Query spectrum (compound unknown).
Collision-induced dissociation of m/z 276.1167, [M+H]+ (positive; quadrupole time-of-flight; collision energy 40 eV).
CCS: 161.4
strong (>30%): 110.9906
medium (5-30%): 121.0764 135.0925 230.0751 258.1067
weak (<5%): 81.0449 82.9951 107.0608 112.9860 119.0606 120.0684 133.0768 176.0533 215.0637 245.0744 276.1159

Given [M+H]+, one obtains M = 276.1167 - 1.0073 = 275.1094 Da.
Even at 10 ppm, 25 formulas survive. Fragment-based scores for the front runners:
C6H19ClFN7S -0.4 ppm, 66%
C14H17N3OS +0.7 ppm, 97%
C11H18FN3O2S -3.5 ppm, 93%
Most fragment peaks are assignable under C14H17N3OS, so it is kept (+0.7 ppm, RDBE 8).
Main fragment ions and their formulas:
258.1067 C14H16N3S+, loss of water (H2O)
230.0751 C12H12N3S+, loss of C2H6O
135.0925 C8H11N2+, loss of C6H7NOS
133.0768 C8H9N2+, loss of C6H9NOS
121.0764 C7H9N2+, loss of C7H9NOS
110.9906 C5H3OS+, loss of C9H15N3
82.9951 C4H3S+, loss of C10H15N3O
Substructure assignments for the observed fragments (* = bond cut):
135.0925 *CC1CCn2ccnc2C1
133.0768 *CC1CCn2ccnc2C1
121.0764 *C1CCn2ccnc2C1
110.9906 *C(=O)c1ccsc1
Compound: N-({5H,6H,7H,8H-imidazo[1,2-a]pyridin-7-yl}methyl)-N-methylthiophene-3-carboxamide. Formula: C14H17N3OS. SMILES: CN(CC1CCn2ccnc2C1)C(=O)c1ccsc1.
